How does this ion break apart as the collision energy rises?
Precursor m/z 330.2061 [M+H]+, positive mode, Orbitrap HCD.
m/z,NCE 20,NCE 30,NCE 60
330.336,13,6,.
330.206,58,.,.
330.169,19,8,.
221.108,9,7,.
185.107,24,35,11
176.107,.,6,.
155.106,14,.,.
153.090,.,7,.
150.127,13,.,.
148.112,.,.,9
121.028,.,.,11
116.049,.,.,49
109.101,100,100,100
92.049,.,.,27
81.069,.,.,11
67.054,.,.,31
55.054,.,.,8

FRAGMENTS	155.106 C9H15O2+; 150.127 C10H16N+; 121.028 C7H5O2+; 116.049 C8H6N+; 109.101 C8H13+; 92.049 C6H6N+; 81.069 C6H9+; 67.054 C5H7+
FORMULA	C20H27NO3
SMILES	CCCCc1ccc(NC(=O)C23CCC(C)(C(=O)O2)C3(C)C)cc1
NAME	N-(4-butylphenyl)-4,7,7-trimethyl-3-oxo-2-oxabicyclo[2.2.1]heptane-1-carboxamide
